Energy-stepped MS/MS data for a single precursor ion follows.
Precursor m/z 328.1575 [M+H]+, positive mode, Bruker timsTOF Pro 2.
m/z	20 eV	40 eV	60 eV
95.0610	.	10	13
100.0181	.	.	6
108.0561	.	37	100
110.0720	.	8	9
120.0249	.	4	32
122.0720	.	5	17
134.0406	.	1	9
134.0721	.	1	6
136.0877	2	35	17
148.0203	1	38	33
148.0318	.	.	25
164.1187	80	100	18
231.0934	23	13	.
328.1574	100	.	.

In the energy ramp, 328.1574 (C17H19FN5O+) starts as the base peak and 108.0561 (C5H6N3+) ends as it.
Fragments	231.0934 C13H12FN2O+; 164.1187 C9H14N3+; 148.0203 C8H3FNO+; 120.0249 C7H3FN+; 108.0561 C5H6N3+
Formula	C17H18FN5O
Name	3-cyano-4-fluoro-N-[1-(1-methyl-1H-pyrazol-4-yl)piperidin-3-yl]benzamide
Smiles	Cn1cc(N2CCCC(NC(=O)c3ccc(F)c(C#N)c3)C2)cn1
